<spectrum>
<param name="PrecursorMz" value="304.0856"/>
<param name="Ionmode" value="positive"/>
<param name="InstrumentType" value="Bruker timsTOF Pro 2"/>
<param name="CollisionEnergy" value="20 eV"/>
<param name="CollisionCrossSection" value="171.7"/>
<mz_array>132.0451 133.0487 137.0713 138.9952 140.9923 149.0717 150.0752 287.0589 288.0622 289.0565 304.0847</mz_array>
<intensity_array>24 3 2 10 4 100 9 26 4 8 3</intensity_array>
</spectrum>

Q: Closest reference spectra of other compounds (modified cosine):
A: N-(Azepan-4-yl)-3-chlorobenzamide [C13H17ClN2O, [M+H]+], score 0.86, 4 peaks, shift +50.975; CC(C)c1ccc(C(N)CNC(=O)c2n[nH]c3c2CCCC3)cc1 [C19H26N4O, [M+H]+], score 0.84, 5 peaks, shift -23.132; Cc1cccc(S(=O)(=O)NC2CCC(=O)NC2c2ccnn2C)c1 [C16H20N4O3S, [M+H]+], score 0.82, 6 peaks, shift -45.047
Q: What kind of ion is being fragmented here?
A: [M+H]+
Q: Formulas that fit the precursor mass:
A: C7H16Cl2FN7O (+1.9 ppm), C15H14ClN3O2 (+2.9 ppm), C14H19Cl2NO2 (-3.2 ppm), C7H15F2N5O4S (-9.8 ppm); 49 CHNOPSFCl formulas within 10 ppm
Q: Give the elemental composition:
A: C15H14ClN3O2
Q: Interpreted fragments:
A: 287.0589 C15H12ClN2O2+; 149.0717 C8H9N2O+; 138.9952 C7H4ClO+; 132.0451 C8H6NO+
Q: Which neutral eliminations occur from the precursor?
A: H3N (ammonia) to 287.0589
Q: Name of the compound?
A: N-{[3-(carbamoylamino)phenyl]methyl}-4-chlorobenzamide
Q: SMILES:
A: c1cc(C(=O)NCc2cccc(NC(N)=O)c2)ccc1Cl
